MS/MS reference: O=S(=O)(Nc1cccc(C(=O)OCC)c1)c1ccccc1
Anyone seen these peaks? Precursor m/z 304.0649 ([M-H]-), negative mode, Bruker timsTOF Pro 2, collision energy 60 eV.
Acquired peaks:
63.961:4 77.039:10 90.036:25 91.043:100 92.050:83 93.034:20 135.032:14 135.036:3 141.001:53 156.012:3 166.067:40 168.083:3
Collision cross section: 171.1
